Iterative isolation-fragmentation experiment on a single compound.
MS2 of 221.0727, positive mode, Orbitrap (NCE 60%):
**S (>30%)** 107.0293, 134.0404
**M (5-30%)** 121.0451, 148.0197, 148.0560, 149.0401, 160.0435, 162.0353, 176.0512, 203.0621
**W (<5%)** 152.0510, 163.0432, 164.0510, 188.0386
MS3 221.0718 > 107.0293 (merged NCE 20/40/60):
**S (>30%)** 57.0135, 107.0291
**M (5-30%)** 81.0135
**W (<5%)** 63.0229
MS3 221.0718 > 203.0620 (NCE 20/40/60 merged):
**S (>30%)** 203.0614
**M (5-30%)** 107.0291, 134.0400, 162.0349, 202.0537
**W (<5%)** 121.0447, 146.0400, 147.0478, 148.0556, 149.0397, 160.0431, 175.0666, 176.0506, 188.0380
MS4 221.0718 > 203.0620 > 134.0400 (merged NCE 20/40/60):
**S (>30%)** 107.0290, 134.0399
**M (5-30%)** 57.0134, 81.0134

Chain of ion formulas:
C11H10FN2O2+ -(C4H6N2O2)-> C7H4F+
C11H10FN2O2+ -(H2O)-> C11H8FN2O+
Selected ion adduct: [M+H]+. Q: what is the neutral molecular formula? C11H9FN2O2. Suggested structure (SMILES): Cn1cncc1-c1cc(F)ccc1C(=O)O.
